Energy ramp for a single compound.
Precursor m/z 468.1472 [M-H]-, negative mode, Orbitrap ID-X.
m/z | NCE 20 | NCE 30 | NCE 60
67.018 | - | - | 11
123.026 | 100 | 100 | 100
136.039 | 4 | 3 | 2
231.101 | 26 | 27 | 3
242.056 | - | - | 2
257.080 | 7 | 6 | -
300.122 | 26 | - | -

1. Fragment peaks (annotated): 300.122 C17H18NO4-, 231.101 C14H15O3-, 123.026 C7H7S-
2. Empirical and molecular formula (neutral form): C25H27NO6S
3. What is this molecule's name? EiM07-20368
4. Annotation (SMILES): COc1ccc2c(C)c(CCC(=O)NC(CSCc3ccccc3)C(=O)O)c(=O)oc2c1C
